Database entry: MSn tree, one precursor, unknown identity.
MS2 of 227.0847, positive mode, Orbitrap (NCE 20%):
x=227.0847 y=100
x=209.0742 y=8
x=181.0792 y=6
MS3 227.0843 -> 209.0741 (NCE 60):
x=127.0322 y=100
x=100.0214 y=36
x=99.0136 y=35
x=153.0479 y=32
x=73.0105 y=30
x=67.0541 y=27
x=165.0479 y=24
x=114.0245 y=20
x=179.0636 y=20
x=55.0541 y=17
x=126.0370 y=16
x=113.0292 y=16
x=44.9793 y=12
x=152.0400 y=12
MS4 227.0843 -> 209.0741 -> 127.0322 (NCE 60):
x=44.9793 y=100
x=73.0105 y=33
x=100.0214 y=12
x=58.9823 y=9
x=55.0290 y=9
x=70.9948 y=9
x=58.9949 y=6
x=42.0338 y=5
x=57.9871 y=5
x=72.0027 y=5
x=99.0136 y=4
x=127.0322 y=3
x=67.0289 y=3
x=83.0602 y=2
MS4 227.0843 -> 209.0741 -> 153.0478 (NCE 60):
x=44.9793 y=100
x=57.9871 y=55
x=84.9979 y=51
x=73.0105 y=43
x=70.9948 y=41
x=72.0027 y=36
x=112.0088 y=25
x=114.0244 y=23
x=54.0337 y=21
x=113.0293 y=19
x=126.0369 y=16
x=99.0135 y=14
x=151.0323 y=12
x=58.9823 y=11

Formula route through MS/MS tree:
C10H15N2O2S+ -(H2O)-> C10H13N2OS+ -(C5H6O)-> C5H7N2S+
C10H15N2O2S+ -(H2O)-> C10H13N2OS+ -(C3H4O)-> C7H9N2S+
- What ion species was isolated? [M+H]+
- Provide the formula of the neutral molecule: C10H14N2O2S
- Compound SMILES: OC(=O)C1CCN(c2nc(C)cs2)CC1
